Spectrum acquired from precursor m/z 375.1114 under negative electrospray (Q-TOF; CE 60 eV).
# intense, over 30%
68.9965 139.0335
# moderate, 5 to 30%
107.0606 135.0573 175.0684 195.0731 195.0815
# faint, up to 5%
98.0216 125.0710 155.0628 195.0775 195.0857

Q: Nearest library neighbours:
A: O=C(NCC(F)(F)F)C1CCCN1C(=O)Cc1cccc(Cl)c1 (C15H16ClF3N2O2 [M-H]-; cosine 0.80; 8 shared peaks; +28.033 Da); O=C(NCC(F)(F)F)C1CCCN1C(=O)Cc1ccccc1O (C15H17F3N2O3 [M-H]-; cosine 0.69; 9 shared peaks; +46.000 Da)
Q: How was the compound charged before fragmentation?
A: [M-H]-
Q: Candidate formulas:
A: C15H19F3N4O2S (+1.6 ppm), C12H18ClF5N6 (-4.0 ppm), C14H23F3O6S (+5.1 ppm), C14H25N4O2PS2 (+8.0 ppm); 132 CHNOPSFCl formulas within 10 ppm
Q: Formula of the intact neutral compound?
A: C15H19F3N4O2S
Q: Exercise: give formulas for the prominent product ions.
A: 175.0684 C7H9F2N2O-, 139.0335 C6H7N2S-, 107.0606 C6H7N2-, 68.9965 CF3-
Q: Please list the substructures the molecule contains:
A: amide; thioether; pyrrolidine; pyrimidine; trifluoromethyl
Q: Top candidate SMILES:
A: C(Sc1nc(C)cc(C)n1)C(=O)N1CCCC1C(=O)NCC(F)(F)F
